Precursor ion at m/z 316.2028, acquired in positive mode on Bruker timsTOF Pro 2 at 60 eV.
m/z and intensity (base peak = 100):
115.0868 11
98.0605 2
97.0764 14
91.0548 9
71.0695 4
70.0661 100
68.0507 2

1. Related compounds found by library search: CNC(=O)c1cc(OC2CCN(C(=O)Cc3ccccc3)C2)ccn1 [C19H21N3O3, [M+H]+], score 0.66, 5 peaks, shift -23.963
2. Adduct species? [M+H]+
3. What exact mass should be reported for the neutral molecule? 315.1947
4. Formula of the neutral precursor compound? C18H25N3O2
5. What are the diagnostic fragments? 91.0548 = benzyl/tropylium
6. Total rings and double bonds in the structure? 8
7. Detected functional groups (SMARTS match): lactam, urea, benzene ring
8. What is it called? 3-[(1-benzylcyclobutyl)methyl]-1-(2-oxopiperidin-3-yl)urea
9. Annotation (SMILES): O=C(NCC1(Cc2ccccc2)CCC1)NC1CCCNC1=O
